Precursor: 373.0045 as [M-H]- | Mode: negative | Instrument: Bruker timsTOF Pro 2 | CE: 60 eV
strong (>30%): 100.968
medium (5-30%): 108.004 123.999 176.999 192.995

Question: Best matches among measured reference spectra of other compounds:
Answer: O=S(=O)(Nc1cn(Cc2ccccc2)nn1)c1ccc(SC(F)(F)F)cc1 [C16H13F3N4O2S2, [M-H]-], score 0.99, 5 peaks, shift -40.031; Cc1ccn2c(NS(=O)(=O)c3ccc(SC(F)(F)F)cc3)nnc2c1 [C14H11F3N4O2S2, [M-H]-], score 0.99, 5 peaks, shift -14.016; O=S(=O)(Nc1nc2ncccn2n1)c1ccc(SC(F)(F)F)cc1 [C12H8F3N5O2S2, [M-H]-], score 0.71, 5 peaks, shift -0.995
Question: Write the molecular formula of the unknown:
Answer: C13H9F3N4O2S2
Question: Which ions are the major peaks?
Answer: 176.999 C7H4F3S-, 100.968 CF3S-
Question: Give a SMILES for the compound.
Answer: N(c1nnc2ccccn12)S(=O)(=O)c1ccc(SC(F)(F)F)cc1
